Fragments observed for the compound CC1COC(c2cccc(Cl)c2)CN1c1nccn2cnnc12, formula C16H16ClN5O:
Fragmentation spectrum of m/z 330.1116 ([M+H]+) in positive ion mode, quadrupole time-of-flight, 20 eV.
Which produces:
176.094(51) C8H10N5+|245.060(7)|272.070(56) C13H11ClN5+|330.112(100) C16H17ClN5O+
CCS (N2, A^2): 168.8
